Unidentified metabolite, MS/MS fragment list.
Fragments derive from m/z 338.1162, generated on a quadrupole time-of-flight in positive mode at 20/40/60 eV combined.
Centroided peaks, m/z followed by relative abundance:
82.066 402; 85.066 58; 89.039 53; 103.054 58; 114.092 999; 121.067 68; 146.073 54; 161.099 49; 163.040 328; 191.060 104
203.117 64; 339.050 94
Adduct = [M+H-NH3]+
Formula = C17H23ClN2O4
Groups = amide, methoxy, benzene ring, pyrrolidine, aryl chloride
Smiles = COCC1(C(N)=O)CCCN1C(=O)CCc1ccc(OC)c(Cl)c1
